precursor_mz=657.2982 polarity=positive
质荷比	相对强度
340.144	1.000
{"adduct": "[2M+Na]+", "formula": "C17H20FN3O2", "instrument": "Bruker timsTOF Pro 2", "collision_energy": "20/40/60 eV combined", "ccs": "260.8"}
